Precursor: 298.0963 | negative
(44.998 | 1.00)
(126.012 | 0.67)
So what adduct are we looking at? [M+HCOO]-
Which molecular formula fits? C12H16ClN3O
What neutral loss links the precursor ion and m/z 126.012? C7H12N2O3
Key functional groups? secondary amine, urea, benzene ring, piperidine, aryl chloride
Structure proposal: N1CCC(NC(=O)Nc2cccc(Cl)c2)CC1
Which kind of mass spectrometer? Orbitrap ID-X
Energy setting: 60% (normalized)
